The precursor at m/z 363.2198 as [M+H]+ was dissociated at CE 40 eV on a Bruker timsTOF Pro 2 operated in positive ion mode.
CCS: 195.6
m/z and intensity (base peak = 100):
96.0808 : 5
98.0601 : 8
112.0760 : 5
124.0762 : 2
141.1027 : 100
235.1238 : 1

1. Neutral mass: 362.2118
2. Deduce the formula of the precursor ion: C19H28FN4O2+
3. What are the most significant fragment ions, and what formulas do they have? 141.1027 C7H13N2O+, 98.0601 C5H8NO+, 96.0808 C6H10N+
4. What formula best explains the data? C19H27FN4O2
5. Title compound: 1-{3-[4-(4-fluorophenyl)piperazin-1-yl]-3-oxopropyl}piperidine-4-carboxamide
6. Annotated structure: NC(=O)C1CCN(CCC(=O)N2CCN(c3ccc(F)cc3)CC2)CC1
